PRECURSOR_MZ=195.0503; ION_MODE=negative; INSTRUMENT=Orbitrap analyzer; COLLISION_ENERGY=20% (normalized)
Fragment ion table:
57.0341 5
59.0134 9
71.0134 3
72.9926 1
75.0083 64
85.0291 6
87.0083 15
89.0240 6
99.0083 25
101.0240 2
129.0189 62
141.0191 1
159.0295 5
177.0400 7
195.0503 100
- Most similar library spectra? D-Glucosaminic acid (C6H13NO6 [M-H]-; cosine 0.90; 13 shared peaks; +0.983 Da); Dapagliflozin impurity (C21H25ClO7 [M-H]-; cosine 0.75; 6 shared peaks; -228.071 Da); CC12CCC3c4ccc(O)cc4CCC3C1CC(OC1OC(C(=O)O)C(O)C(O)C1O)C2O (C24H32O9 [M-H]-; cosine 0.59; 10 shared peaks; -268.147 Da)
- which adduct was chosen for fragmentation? [M-H]-
- MONOISOTOPIC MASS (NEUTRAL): 196.0583
- Candidate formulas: C7H11ClF2N2 (-1.6 ppm), C5H7F3N4O (+1.9 ppm), C7H13FO3S (+3.2 ppm), C6H12O7 (-3.7 ppm)
- Assigned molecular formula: C6H12O7
- Interpreted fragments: 129.0189 C5H5O4-; 99.0083 C4H3O3-; 75.0083 C2H3O3-
- State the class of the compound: Organooxygen compounds / Carbohydrates and carbohydrate conjugates
- Classification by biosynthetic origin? Carbohydrates > Saccharides > Monosaccharides
- Which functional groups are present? carboxylic acid; alcohol
- Compound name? gluconic acid
- Connectivity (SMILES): O=C(O)C(O)C(O)C(O)C(O)CO
- Occurs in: Escherichia coli, Arabidopsis thaliana, Vicia faba, Penicillium expansum, among others
